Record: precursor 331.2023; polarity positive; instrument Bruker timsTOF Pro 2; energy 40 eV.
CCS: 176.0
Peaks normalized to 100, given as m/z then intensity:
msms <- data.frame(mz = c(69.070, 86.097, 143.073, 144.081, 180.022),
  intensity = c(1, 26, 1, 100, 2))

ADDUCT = [M+H]+
FORMULA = C19H26N2O3
NAME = ethyl (2S)-3,3-dimethyl-2-[2-(4-methyl-1H-indol-3-yl)acetamido]butanoate
SMILES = CCOC(=O)C(NC(=O)Cc1c[nH]c2cccc(C)c12)C(C)(C)C
